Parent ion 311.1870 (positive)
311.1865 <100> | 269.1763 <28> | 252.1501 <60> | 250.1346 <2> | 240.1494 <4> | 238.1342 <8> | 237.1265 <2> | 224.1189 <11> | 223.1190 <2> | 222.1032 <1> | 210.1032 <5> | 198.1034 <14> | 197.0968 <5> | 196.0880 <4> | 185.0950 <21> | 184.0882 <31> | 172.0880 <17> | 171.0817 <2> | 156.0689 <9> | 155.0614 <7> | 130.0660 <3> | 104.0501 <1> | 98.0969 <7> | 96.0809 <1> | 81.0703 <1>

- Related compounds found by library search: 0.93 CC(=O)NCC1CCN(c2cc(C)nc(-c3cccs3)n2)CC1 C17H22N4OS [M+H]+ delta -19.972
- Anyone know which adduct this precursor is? [M+H]+
- From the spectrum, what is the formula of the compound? C18H22N4O
- Fragment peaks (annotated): 269.1763 C16H21N4+, 252.1501 C16H18N3+, 238.1342 C15H16N3+, 224.1189 C14H14N3+, 198.1034 C12H12N3+, 184.0882 C11H10N3+, 172.0880 C10H10N3+, 156.0689 C10H8N2+
- Functional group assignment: amide; benzene ring; piperidine; pyrimidine
- Molecule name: N-{[1-(2-phenylpyrimidin-4-yl)piperidin-4-yl]methyl}acetamide
- SMILES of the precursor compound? c1cc(N2CCC(CNC(C)=O)CC2)nc(-c2ccccc2)n1
- Instrument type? Bruker timsTOF Pro 2
- Energy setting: 40 eV
- CCS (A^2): 178.7
